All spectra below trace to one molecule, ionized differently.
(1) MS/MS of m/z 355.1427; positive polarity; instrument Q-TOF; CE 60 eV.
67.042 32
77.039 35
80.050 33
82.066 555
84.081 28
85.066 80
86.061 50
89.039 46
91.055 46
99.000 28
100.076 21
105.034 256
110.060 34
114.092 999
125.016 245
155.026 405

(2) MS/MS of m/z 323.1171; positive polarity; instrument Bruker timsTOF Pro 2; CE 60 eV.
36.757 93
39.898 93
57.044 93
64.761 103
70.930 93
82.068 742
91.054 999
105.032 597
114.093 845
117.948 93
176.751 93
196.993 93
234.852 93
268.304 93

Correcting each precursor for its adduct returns 354.1354 from 355.1427 as [M+H]+, 354.1360 from 323.1171 as [M+H-CH3OH]+.
1. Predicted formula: C17H23ClN2O4
2. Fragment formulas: from the [M+H-CH3OH]+ precursor, 114.093 C6H12NO+, 105.032 C7H5O+, 91.054 C7H7+
3. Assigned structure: CNC(=O)C1(COC)CCCN1C(=O)Cc1cccc(OC)c1Cl
4. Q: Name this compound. 1-[2-(2-chloro-3-methoxyphenyl)acetyl]-2-(methoxymethyl)-N-methylpyrrolidine-2-carboxamide
